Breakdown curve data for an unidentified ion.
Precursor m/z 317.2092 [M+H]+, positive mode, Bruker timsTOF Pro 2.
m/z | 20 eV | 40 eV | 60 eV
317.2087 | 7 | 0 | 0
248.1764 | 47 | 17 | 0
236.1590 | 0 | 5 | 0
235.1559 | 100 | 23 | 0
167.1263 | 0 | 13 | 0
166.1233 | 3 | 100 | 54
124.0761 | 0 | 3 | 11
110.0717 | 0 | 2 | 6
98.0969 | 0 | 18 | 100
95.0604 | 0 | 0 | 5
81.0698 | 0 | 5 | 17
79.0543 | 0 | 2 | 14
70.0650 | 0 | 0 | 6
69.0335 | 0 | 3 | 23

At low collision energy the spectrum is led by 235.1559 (C12H19N4O+); at high energy, 98.0969 (C6H12N+) takes over.
Annotate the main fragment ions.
248.1764 C14H22N3O+; 235.1559 C12H19N4O+; 166.1233 C10H16NO+; 124.0761 C7H10NO+; 98.0969 C6H12N+; 81.0698 C6H9+; 79.0543 C6H7+; 69.0335 C4H5O+
Empirical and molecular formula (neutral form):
C16H24N6O
In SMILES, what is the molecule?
Cc1cnn(CC2CCCCN2C(=O)CCCn2cncn2)c1
Proposed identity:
1-{2-[(4-methyl-1H-pyrazol-1-yl)methyl]piperidin-1-yl}-4-(1H-1,2,4-triazol-1-yl)butan-1-one
